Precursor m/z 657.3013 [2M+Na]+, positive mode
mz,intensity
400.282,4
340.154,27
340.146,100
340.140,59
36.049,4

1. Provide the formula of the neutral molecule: C17H23N3OS
2. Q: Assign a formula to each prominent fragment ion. 340.146 C17H23N3NaOS+
3. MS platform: Bruker timsTOF Pro 2
4. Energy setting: 20 eV
5. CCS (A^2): 267.5
